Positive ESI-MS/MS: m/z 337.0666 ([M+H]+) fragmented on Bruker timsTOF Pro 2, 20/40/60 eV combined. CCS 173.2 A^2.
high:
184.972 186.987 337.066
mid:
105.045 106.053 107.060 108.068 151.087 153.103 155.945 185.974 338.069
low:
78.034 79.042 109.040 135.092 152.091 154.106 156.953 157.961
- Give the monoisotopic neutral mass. 336.0586
- Deduce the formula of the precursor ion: C14H18BrN4O+
- Propose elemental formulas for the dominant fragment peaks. 186.987 C6H8BrN2+, 184.972 C6H6BrN2+, 151.087 C8H11N2O+
- Give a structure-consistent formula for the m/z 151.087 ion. C8H11N2O+
- Proposed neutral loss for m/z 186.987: C8H10N2O
- Formula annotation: C14H17BrN4O
- RDB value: 8
- Functional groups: aniline nitrogen; pyridine; pyrazole; aryl bromide
- SMILES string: c1nn(C)cc1C1OCCC1CNc1cncc(Br)c1
